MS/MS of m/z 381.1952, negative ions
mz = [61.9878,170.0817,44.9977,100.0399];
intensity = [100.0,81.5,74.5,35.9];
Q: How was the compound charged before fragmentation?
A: [M+Cl]-
Q: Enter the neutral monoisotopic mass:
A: 346.2256
Q: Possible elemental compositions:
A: C20H30N2O3 (+0.5 ppm), C18H32F2N2S (+1.1 ppm), C15H31ClN6O (+2.9 ppm), C15H30F4N2O2 (+4.2 ppm), C18H35O4P (-4.3 ppm); 11 CHNOPSFCl formulas within 5 ppm
Q: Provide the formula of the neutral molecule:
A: C20H30N2O3
Q: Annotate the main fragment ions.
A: 100.0399 C4H6NO2-
Q: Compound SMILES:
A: CC1CN(C(=O)NCC2(c3ccccc3)CCOCC2)CC(C)(C)O1
Q: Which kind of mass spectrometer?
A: Orbitrap ID-X
Q: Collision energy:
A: stepped or merged NCE 15/20/60
